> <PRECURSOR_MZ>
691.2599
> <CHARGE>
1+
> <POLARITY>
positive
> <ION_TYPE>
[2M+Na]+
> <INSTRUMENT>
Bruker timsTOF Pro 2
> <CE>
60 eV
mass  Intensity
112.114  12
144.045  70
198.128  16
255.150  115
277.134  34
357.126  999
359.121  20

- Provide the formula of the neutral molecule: C17H22N2O3S
- Structure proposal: [nH]1ccc2cccc(C(=O)N(C)C3CCCCC3S(C)(=O)=O)c12
